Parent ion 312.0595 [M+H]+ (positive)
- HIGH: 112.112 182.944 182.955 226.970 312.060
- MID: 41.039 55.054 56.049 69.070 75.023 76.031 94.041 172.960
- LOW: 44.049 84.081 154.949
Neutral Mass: 311.0521
Formula: C14H18BrNO2
Neutral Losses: C5H11N (piperidine) to 226.970
Groups: ester, tertiary amine, benzene ring, piperidine, aryl bromide
Smiles: O=C(OCCN1CCCCC1)c1ccc(Br)cc1
Name: 2-(piperidin-1-yl)ethyl 4-bromobenzoate
Instrument: Orbitrap ID-X, MSn scans merged into one pseudo-MS2
Collision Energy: NCE 20/30/40/60 merged
